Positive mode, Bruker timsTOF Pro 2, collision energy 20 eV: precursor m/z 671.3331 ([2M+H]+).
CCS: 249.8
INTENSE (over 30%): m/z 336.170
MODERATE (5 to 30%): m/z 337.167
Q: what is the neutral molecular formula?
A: C20H21N3O2
Q: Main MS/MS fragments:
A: 336.170 C20H22N3O2+
